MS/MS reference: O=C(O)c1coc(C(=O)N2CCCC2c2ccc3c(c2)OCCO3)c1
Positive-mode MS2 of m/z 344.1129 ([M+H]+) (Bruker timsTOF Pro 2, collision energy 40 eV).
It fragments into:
HIGH (30-100%): 139.003 [C6H3O4+] / 189.091 [C12H13O2+] | MID (5-30%): 117.070 [C9H9+] / 149.060 [C9H9O2+] / 174.068 [C11H10O2+] | LOW (0-5%): 92.997 [C5HO2+] / 120.992 [C6HO3+] / 133.065 [C9H9O+] / 145.065 [C10H9O+] / 146.072 [C10H10O+] / 208.061 [C10H10NO4+]
CCS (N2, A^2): 179.4
